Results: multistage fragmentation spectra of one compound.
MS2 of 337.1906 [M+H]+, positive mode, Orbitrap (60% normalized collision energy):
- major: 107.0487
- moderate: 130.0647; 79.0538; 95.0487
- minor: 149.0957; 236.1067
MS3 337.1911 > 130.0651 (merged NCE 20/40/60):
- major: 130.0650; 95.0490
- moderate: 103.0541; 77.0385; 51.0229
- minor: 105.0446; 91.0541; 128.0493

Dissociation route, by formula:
C21H25N2O2+ -(C12H17NO2)-> C9H8N+
formula: C21H24N2O2
smiles: CC(C)Oc1cccc(CN(C)C(=O)Cc2c[nH]c3ccccc23)c1
